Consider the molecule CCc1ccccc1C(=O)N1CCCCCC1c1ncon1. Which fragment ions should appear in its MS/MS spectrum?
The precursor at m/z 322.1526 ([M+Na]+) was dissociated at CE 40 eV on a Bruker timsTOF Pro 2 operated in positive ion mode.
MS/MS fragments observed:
91.0547|2%; 105.0704|20%; 115.0543|7%; 133.0653|100%
